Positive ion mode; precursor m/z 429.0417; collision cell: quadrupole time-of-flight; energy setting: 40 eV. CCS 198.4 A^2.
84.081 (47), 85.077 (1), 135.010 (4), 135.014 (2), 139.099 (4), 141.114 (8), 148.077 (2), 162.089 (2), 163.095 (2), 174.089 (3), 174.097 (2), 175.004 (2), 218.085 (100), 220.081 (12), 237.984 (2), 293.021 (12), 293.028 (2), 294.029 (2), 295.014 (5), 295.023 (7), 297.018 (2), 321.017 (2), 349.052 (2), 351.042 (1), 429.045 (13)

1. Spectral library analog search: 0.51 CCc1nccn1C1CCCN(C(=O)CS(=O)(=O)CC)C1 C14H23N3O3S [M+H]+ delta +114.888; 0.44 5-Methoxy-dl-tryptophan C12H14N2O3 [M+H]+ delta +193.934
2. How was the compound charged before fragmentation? [M+Na]+
3. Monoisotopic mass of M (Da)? 406.0521
4. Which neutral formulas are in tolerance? C16H20Cl2N2O4S (+1.0 ppm), C19H13ClF2N2O4 (-1.8 ppm), C13H16F5N2O3PS (-3.6 ppm), C11H19F5O6S2 (-4.5 ppm); 275 CHNOPSFCl formulas within 10 ppm
5. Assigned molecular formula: C16H20Cl2N2O4S
6. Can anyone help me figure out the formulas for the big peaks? 293.021 C12H12Cl2N2NaO+; 218.085 C9H16NO3S+; 141.114 C8H15NO+; 139.099 C8H13NO+; 84.081 C5H10N+
7. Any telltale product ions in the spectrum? 84.081 = tetrahydropyridinium (piperidine type)
8. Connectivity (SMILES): C1CCC(C(=O)Nc2ccc(Cl)c(Cl)c2)N(C(=O)C(C)S(C)(=O)=O)C1
